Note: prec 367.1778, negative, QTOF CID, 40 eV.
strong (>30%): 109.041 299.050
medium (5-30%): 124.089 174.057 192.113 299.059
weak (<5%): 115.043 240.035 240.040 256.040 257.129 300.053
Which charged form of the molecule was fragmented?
[M-H]-
Neutral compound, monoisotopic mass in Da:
368.1848
What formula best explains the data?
C20H24N4O3
Proposed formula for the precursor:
C20H23N4O3-
What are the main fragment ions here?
257.129 C15H17N2O2-; 174.057 C10H8NO2-; 124.089 C6H10N3-; 109.041 C5H5N2O-
Name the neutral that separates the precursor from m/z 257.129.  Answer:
C5H6N2O
Structure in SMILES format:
CC(=O)Nc1ccc(CC(=O)N2CCCC(c3noc(C4CC4)n3)C2)cc1
